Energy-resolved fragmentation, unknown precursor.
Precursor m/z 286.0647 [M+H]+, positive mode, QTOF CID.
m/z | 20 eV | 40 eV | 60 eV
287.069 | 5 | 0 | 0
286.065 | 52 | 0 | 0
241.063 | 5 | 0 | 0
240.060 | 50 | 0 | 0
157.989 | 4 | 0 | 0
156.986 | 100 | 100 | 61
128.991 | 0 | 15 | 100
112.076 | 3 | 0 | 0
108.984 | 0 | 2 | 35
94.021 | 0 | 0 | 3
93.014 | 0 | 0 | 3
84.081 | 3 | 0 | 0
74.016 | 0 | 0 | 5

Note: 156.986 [C7H3ClFO+] is the top peak at low CE, replaced by 128.991 [C6H3ClF+] once the energy is high.
Assign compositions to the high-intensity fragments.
240.060 C12H12ClFNO+, 156.986 C7H3ClFO+, 128.991 C6H3ClF+, 108.984 C6H2Cl+
Write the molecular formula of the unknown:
C13H13ClFNO3
Structure, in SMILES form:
CC1(C(=O)O)CCN(C(=O)c2ccc(Cl)cc2F)C1
